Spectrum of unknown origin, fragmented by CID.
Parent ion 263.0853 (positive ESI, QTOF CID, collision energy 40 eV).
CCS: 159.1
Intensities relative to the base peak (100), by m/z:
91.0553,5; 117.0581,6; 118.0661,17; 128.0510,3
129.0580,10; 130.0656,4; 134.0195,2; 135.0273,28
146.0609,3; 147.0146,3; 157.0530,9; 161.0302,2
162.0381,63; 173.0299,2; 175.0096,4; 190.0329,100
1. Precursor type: [M+H]+
2. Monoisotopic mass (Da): 262.0776
3. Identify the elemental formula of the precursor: C13H15N2O2S+
4. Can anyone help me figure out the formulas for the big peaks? 190.0329 C10H8NOS+; 175.0096 C9H5NOS+; 162.0381 C9H8NS+; 147.0146 C8H5NS+
5. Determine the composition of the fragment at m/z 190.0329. C10H8NOS+
6. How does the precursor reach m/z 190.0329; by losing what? C3H7NO
7. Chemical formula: C13H14N2O2S
8. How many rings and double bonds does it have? 8
9. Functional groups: amide, alcohol, thiophene
10. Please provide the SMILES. Cc1ccc(-c2c[nH]cc2C(=O)N2CC(O)C2)s1
